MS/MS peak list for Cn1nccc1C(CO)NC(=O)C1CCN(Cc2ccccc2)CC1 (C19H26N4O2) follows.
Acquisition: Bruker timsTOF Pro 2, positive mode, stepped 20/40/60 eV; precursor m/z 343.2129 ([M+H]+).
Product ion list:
91.055 (64) C7H7+
95.061 (9) C5H7N2+
96.068 (6) C5H8N2+
125.072 (13) C6H9N2O+
174.129 (4) C12H16N+
202.124 (39) C13H16NO+
219.150 (2) C13H19N2O+
325.203 (2) C19H25N4O+
343.214 (100) C19H27N4O2+
CCS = 182.8
